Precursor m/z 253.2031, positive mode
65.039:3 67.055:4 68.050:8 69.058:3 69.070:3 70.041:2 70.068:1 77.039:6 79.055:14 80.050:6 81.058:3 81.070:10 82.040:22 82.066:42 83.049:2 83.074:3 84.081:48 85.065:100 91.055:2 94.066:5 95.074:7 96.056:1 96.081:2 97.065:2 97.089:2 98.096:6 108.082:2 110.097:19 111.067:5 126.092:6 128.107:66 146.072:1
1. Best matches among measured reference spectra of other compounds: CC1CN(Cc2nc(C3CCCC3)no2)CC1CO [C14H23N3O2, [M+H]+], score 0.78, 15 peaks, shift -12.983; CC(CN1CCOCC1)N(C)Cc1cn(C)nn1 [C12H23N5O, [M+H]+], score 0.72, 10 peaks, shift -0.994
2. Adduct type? [M+H]+
3. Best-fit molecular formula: C13H24N4O
4. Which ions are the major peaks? 128.107 C7H14NO+, 85.065 C5H9O+, 84.081 C5H10N+, 82.066 C5H8N+, 82.040 C3H4N3+
5. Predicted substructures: alcohol, tertiary amine, pyrrolidine
6. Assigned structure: CC(O)C1CCN(Cc2ncnn2C(C)(C)C)C1
7. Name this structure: 1-{1-[(1-tert-butyl-1H-1,2,4-triazol-5-yl)methyl]pyrrolidin-3-yl}ethan-1-ol
8. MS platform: Bruker timsTOF Pro 2
9. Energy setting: 60 eV
10. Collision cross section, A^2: 162.1
